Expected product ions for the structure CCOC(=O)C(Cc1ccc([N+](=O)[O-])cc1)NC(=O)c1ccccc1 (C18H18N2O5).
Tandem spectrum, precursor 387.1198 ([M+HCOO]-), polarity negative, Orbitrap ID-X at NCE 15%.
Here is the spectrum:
x: [44.998, 136.040, 295.071, 341.113]
intensity: [0.06, 0.83, 0.05, 1.00]
ion: ["CHO2-", "C7H6NO2-", "C16H11N2O4-", null]
